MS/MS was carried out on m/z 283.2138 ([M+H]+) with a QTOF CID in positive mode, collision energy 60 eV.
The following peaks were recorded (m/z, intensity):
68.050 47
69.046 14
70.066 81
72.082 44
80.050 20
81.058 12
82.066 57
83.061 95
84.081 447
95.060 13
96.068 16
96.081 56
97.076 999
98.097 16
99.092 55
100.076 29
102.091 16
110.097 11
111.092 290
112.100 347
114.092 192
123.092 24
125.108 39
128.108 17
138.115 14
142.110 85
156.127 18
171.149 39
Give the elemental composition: C14H26N4O2. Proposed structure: CC(O)CN1CCN(C(C)C(=O)N(C)CCC#N)CC1. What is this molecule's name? N-(2-cyanoethyl)-2-[4-(2-hydroxypropyl)piperazin-1-yl]-N-methylpropanamide.
